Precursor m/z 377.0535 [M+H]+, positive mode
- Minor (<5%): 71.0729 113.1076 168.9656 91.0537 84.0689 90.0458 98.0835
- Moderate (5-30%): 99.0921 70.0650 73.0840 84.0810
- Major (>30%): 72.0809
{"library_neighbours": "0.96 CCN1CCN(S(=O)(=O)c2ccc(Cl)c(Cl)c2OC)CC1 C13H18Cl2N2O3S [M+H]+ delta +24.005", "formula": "C14H21BrN2O3S", "smiles": "CCN1CCN(S(=O)(=O)c2cc(Br)c(C)cc2OC)CC1", "instrument": "Bruker timsTOF Pro 2", "collision_energy": "60 eV", "ccs": "177.6"}
